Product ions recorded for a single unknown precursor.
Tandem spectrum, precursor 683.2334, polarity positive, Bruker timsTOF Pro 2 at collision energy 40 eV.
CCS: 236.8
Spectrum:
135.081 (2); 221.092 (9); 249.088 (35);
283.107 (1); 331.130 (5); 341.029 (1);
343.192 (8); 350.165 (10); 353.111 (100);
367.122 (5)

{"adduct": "[2M+Na]+", "neutral_mass": "330.1216", "precursor_ion": "C34H36N4NaO10+", "fragments": "353.111 C17H18N2NaO5+, 221.092 C11H13N2O3+", "formula": "C17H18N2O5", "rdbe": "10", "groups": "amide, nitro, benzene ring, pyrrolidine, furan", "smiles": "Cc1ccc(C2CCCN2C(=O)COc2ccc([N+](=O)[O-])cc2)o1"}
